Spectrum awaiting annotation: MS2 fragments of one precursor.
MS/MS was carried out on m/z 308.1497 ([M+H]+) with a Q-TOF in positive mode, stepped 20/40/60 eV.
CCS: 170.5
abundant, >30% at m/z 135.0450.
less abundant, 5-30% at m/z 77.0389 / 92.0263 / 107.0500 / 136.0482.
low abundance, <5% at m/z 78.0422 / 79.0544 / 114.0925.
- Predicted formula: C16H21NO5
- Structure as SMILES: COc1ccc(C(=O)N(CCC(=O)O)C2CCOCC2)cc1
